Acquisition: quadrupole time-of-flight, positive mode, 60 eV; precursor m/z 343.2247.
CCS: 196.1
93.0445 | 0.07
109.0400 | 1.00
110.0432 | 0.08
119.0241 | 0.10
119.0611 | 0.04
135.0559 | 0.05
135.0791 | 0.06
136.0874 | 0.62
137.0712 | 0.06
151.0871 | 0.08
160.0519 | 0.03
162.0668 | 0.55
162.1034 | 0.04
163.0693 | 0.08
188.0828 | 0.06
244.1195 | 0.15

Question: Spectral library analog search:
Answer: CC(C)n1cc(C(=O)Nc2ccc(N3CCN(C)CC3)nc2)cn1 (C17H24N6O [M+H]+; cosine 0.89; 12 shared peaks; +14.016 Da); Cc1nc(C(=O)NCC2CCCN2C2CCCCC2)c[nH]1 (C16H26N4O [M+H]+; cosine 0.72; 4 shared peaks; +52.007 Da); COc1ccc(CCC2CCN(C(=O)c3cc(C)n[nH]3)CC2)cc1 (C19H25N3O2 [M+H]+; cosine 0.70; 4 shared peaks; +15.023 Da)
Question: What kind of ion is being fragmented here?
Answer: [M+H]+
Question: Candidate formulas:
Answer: C18H26N6O (+1.8 ppm), C16H31N4O2P (-3.0 ppm), C11H31N6O4P (+8.7 ppm), C17H33F3OS (-8.8 ppm), C18H31FN2OS (+9.7 ppm); 26 CHNOPSFCl formulas within 10 ppm
Question: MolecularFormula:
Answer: C18H26N6O
Question: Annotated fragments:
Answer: 244.1195 C12H14N5O+, 162.0668 C8H8N3O+, 136.0874 C7H10N3+, 119.0241 C6H3N2O+, 109.0400 C5H5N2O+
Question: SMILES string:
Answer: Cc1nn(C(C)C)cc1C(=O)Nc1ccc(N2CCN(C)CC2)nc1
